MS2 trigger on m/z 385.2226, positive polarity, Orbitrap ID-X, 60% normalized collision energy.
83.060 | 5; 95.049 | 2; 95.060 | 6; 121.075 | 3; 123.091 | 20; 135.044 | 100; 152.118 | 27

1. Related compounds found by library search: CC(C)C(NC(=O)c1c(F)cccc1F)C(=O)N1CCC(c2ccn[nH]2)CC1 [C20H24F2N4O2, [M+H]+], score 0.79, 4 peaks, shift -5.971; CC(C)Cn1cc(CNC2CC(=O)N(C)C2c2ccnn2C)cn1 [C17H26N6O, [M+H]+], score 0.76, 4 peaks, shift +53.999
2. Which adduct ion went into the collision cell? [M+H]+
3. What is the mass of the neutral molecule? 384.2161
4. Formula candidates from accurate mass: C16H29ClN8O (+0.1 ppm), C14H25FN10O2 (+1.9 ppm), C21H28N4O3 (-2.1 ppm); 30 CHNOPSFCl formulas within 5 ppm
5. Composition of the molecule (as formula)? C21H28N4O3
6. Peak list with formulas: 152.118 C8H14N3+; 135.044 C8H7O2+; 123.091 C7H11N2+; 121.075 C7H9N2+; 95.060 C5H7N2+; 83.060 C4H7N2+
7. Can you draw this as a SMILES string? COc1ccccc1C(=O)NC(C(=O)N1CCC(c2nccn2C)C1)C(C)C
